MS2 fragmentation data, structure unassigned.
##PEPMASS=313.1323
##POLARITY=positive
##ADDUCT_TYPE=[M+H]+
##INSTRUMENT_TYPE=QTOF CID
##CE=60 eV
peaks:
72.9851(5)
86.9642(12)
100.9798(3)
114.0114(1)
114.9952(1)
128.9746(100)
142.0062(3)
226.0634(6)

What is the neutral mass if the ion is [M+H]+? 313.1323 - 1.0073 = 312.1250 Da.
Mass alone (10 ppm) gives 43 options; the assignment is C15H21ClN2O3, error +3.1 ppm, RDBE 6.
MS2 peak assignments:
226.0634 C11H13ClNO2+, loss of morpholine (C4H9NO)
128.9746 C5H2ClO2+, loss of C10H20N2O
100.9798 C4H2ClO+, loss of C11H20N2O2
72.9851 C3H2Cl+, loss of C12H20N2O3
Bond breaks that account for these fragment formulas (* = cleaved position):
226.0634 *CC1CCCCN1C(=O)c1ccoc1Cl
128.9746 *C(=O)c1ccoc1Cl
100.9798 *c1ccoc1Cl
So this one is 4-{[1-(2-chlorofuran-3-carbonyl)piperidin-2-yl]methyl}morpholine, C15H21ClN2O3, with SMILES O=C(c1ccoc1Cl)N1CCCCC1CN1CCOCC1.
Configuration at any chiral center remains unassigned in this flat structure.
